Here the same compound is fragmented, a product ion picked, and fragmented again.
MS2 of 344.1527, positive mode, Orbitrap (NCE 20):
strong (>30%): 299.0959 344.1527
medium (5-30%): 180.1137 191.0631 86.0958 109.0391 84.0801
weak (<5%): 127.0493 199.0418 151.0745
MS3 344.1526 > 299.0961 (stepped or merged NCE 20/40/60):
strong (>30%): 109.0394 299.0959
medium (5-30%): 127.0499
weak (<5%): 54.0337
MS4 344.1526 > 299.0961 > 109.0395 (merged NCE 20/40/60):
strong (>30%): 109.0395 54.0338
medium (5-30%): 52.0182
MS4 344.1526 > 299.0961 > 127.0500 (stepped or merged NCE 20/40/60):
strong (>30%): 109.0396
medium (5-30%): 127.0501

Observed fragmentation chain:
C17H22N5OS+ -(C2H7N)-> C15H15N4OS+ -(C10H10N2S)-> C5H5N2O+
Q: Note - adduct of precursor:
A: [M+H]+
Q: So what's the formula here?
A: C17H21N5OS
Q: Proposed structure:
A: CN(C)CCCN(C(=O)c1ccn(C)n1)c1nc2ccccc2s1
